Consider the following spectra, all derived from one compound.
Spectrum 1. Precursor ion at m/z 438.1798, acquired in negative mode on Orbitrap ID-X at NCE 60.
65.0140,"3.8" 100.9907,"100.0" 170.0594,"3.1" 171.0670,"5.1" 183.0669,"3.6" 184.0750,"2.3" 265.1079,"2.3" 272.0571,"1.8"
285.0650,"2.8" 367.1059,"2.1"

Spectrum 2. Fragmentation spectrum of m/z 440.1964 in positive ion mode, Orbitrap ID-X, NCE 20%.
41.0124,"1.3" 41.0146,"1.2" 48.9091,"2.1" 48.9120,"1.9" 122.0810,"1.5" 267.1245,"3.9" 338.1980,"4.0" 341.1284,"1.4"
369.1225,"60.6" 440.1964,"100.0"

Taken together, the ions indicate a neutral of 439.1871 from 438.1798 as [M-H]-, 439.1891 from 440.1964 as [M+H]+.
Assigned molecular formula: C22H26ClN7O
Can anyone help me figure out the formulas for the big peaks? from the [M-H]- precursor, 183.0669 C10H7N4-; 171.0670 C9H7N4-; 170.0594 C9H6N4-; 100.9907 C3H2ClN2-; 65.0140 C3HN2-
Please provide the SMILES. O=C(C1CCCN(c2ccc3[nH]c(C4(n5cc(Cl)cn5)CC4)nc3n2)C1)N1CCCC1
